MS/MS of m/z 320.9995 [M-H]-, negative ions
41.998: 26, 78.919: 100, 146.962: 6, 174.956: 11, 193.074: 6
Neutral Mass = 322.0065
Formula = C12H11BrN4O2
Rdbe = 9
Groups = amide; furan; aryl bromide
Smiles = N1(c2cnccn2)CC(NC(=O)c2ccc(Br)o2)C1
Instrument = Orbitrap ID-X
Collision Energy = NCE 30%
